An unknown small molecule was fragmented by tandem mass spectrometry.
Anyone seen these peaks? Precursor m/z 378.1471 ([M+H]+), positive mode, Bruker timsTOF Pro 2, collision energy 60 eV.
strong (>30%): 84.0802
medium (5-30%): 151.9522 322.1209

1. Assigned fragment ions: 322.1209 C15H20N3O3S+, 84.0802 C5H10N+
2. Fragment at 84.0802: C5H10N+
3. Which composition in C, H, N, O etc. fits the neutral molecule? C18H23N3O4S
4. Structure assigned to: 1-(ethanesulfonyl)-N-[(3-phenyl-1,2-oxazol-5-yl)methyl]piperidine-4-carboxamide
5. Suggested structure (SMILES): CCS(=O)(=O)N1CCC(C(=O)NCc2cc(-c3ccccc3)no2)CC1
